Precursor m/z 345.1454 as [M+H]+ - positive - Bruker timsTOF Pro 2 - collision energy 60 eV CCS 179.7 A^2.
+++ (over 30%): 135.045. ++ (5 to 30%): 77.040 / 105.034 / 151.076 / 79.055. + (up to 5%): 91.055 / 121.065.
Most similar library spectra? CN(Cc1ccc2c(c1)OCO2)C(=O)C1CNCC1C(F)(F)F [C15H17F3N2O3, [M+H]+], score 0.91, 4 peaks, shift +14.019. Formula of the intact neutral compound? C18H20N2O5. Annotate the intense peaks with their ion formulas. 135.045 C8H7O2+, 105.034 C7H5O+, 77.040 C6H5+. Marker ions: 135.045 = methylenedioxybenzyl or methoxybenzoyl, 91.055 = benzyl/tropylium, 77.040 = phenyl. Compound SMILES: COc1cc(CNC(=O)NCc2ccc3c(c2)OCO3)cc(OC)c1.
